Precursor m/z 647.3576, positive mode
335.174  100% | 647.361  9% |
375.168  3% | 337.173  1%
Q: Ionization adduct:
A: [2M+Na]+
Q: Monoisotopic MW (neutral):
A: 312.1838
Q: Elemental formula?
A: C19H24N2O2
Q: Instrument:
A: Bruker timsTOF Pro 2
Q: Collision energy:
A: 20 eV
Q: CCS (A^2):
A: 268.6
